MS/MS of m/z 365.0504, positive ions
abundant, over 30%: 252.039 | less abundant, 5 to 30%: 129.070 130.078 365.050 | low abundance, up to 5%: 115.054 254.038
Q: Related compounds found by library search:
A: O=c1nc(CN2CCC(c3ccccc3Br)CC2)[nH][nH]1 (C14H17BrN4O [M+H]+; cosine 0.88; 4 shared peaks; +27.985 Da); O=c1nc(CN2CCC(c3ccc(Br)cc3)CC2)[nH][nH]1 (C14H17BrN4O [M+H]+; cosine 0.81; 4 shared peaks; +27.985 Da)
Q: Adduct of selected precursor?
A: [M+H]+
Q: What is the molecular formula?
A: C16H17BrN2O3
Q: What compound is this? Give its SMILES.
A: O=C(O)c1coc(CN2CCC(c3ccccc3Br)CC2)n1
Q: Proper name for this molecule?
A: 2-{[4-(2-bromophenyl)piperidin-1-yl]methyl}-1,3-oxazole-4-carboxylic acid
Q: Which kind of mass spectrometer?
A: Bruker timsTOF Pro 2
Q: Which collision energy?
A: stepped 20/40/60 eV
Q: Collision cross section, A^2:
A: 180.1
